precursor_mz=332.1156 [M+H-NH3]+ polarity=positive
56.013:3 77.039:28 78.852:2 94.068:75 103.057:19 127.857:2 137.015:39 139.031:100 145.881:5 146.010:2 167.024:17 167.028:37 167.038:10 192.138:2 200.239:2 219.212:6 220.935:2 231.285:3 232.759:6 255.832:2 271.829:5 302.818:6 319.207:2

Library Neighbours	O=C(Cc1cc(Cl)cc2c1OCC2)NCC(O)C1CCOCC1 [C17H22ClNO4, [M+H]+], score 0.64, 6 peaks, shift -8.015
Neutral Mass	348.1353
Candidate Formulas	C13H26ClFO7 (-0.7 ppm), C17H21ClN4O2 (-1.2 ppm), C11H21F4N4O2P (+3.0 ppm), C22H20O4 (-3.7 ppm), C20H25FS2 (-9.5 ppm); 83 CHNOPSFCl formulas within 10 ppm
Formula	C17H21ClN4O2
Fragments	139.031 C8H8Cl+; 137.015 C8H6Cl+; 77.039 C6H5+; 56.013 C2H2NO+
Diagnostic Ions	77.039 = phenyl
Smiles	Cc1cc(Cl)c(C(=O)NCC(Cc2cnn(C)c2)C(N)=O)cc1C
Instrument	Bruker timsTOF Pro 2
Collision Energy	60 eV
Ccs	173.6
